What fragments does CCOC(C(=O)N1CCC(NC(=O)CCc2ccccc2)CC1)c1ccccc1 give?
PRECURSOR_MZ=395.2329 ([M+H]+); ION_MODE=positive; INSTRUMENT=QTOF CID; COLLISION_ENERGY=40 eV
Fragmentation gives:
mz,intensity,formula
70.065,98,C4H8N+
79.054,24,C6H7+
82.065,362,C5H8N+
91.055,292,C7H7+
105.070,139,C8H9+
107.049,64,C7H7O+
118.066,89,C8H8N+
120.081,414,C8H10N+
135.081,29,C9H11O+
146.061,38,C9H8NO+
160.112,52,C11H14N+
172.112,106,C12H14N+
189.139,337,C12H17N2+
190.138,64,
200.108,136,C13H14NO+
202.123,356,C13H16NO+
216.139,412,C14H18NO+
321.197,999,C21H25N2O+
349.192,53,C22H25N2O2+
CCS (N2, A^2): 194.6
